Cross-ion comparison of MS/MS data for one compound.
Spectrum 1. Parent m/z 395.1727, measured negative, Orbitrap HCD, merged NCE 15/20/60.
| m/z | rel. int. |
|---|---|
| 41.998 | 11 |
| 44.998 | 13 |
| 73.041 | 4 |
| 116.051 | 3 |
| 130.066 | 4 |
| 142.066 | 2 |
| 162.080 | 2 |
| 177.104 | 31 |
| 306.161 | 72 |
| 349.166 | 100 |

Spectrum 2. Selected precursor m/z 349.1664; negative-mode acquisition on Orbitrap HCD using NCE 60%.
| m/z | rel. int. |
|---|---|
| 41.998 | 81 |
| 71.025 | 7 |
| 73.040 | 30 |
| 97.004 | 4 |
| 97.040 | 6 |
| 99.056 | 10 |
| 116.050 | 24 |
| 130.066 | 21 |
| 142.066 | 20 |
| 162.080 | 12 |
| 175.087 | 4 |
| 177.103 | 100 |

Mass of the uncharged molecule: 350.1745 from 395.1727 as [M+HCOO]-, 350.1737 from 349.1664 as [M-H]-.
Q: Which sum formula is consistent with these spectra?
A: C20H22N4O2
Q: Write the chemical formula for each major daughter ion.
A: from the [M-H]- precursor, 177.103 C10H13N2O-, 130.066 C9H8N-, 116.050 C8H6N-, 73.040 C2H5N2O-, 41.998 CNO-
Q: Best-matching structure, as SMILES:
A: c1(C(C)NC(=O)C(Cc2c[nH]c3ccccc23)NC(N)=O)ccccc1
